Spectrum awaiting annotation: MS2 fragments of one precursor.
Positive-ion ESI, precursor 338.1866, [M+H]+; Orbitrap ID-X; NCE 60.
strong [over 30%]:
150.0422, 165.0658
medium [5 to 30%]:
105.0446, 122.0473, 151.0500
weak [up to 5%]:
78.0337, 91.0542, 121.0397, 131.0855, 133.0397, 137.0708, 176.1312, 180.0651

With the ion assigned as [M+H]+, the free molecule has mass 338.1866 - 1.0073 = 337.1793.
16 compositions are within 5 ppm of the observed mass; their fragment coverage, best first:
C20H23N3O2 +0.9 ppm, 99%
C17H24FN3O3 -2.5 ppm, 99%
C12H25ClFN7O 0.0 ppm, 53%
C11H25FN7O2P +0.6 ppm, 36%
C10H21F2N9O2 +2.1 ppm, 36%
Parsimony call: C20H23N3O2 (+0.9 ppm, RDBE 11) beats C17H24FN3O3, which covers the fragments equally but needs more heteroatom kinds.
MS2 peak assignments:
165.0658 C8H9N2O2+, loss of C12H15N
151.0500 C7H7N2O2+, loss of C13H17N
150.0422 C7H6N2O2+, loss of C13H18N
122.0473 C6H6N2O+, loss of C14H18NO
105.0446 C6H5N2+, loss of C14H19NO2
Possible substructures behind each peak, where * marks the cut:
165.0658 *C(=O)Nc1ccc(OC)nc1C
105.0446 *Nc1ccc(*)nc1C
Confirmed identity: N-(6-methoxy-2-methylpyridin-3-yl)-1-phenyl-2-azaspiro[3.3]heptane-2-carboxamide, C20H23N3O2, O(C)c1ccc(NC(=O)N2CC3(CCC3)C2c2ccccc2)c(C)n1
Heads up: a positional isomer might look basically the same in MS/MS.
